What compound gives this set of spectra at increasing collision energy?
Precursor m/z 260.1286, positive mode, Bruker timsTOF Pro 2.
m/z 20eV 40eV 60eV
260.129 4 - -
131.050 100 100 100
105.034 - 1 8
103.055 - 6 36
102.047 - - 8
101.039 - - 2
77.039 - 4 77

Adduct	[M+H]+
Fragments	131.050 C9H7O+, 103.055 C8H7+, 77.039 C6H5+
Formula	C15H17NO3
Smiles	O=C(O)C1CCCN(Cc2cc3ccccc3o2)C1
